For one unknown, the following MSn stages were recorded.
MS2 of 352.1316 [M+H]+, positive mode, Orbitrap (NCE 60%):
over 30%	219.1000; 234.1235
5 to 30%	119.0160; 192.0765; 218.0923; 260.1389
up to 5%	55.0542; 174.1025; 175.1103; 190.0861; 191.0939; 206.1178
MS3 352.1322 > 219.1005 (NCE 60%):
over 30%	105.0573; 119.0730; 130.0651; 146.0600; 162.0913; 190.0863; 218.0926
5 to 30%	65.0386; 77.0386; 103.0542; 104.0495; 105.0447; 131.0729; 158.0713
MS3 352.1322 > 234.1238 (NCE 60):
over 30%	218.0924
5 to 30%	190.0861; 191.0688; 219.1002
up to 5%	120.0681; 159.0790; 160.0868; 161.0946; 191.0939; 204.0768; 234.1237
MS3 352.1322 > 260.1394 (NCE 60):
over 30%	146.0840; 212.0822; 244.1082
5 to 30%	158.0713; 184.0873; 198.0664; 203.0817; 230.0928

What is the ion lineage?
C16H22N3O4S+ -(C4H6O2S)-> C12H16N3O2+
C16H22N3O4S+ -(C2H4O2S)-> C14H18N3O2+
Predicted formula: C16H21N3O4S
Give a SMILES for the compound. COC(=O)c1cc(C(C)C)nc2c1c(C)nn2C1CCS(=O)(=O)C1
